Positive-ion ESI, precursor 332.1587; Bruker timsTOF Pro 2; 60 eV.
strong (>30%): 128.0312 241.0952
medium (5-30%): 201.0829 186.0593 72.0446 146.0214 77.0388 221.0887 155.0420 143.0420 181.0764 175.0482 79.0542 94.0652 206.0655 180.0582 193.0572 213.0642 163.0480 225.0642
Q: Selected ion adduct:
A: [M+H]+
Q: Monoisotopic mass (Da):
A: 331.1508
Q: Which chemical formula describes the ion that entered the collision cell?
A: C15H21F3N3O2+
Q: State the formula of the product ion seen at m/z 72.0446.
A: C3H6NO+
Q: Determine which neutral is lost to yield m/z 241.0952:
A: C3H9NO2
Q: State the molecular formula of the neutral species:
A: C15H20F3N3O2
Q: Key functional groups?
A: amide; alcohol; aniline nitrogen; pyridine; piperidine; trifluoromethyl
Q: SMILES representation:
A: CN(C)C(=O)CC1(O)CCCN(c2ncccc2C(F)(F)F)C1
